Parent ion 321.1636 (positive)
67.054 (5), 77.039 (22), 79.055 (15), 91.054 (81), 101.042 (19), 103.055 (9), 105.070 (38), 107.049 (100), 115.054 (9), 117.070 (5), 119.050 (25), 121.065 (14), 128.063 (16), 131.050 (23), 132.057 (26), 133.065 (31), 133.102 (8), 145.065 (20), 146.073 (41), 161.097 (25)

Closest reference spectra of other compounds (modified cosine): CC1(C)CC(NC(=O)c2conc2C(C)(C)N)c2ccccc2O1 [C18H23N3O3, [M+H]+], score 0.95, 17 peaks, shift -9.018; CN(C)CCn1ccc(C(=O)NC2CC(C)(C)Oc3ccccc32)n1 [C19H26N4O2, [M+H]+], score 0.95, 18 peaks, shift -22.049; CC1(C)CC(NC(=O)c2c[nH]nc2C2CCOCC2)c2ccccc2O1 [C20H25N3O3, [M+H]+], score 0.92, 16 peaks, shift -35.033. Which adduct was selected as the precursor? [M+H]+. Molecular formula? C17H24N2O2S. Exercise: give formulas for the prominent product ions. 161.097 C11H13O+, 146.073 C10H10O+, 133.065 C9H9O+, 132.057 C9H8O+, 119.050 C8H7O+, 107.049 C7H7O+, 105.070 C8H9+, 91.054 C7H7+. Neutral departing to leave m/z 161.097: C6H12N2OS. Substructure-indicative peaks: 91.054 = benzyl/tropylium; 77.039 = phenyl. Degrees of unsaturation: 7. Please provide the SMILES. CC1(C)CC(NC(=O)NC2CCSCC2)c2ccccc2O1. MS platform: Bruker timsTOF Pro 2. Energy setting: 60 eV. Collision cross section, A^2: 179.0.
